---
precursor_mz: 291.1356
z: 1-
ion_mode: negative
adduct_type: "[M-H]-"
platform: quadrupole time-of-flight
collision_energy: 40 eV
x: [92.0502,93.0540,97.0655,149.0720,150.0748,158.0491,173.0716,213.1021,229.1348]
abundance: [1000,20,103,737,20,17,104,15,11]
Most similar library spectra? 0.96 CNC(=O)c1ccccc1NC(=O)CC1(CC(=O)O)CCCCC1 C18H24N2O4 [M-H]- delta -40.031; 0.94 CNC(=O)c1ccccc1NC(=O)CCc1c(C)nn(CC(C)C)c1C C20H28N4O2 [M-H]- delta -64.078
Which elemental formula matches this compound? C15H20N2O4
Annotate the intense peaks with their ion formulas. 173.0716 C10H9N2O-, 149.0720 C8H9N2O-, 92.0502 C6H6N-
Present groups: carboxylic acid, amide, benzene ring
Which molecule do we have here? 3,3-dimethyl-4-{[2-(methylcarbamoyl)phenyl]carbamoyl}butanoic acid
Which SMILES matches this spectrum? CNC(=O)c1ccccc1NC(=O)CC(C)(C)CC(=O)O
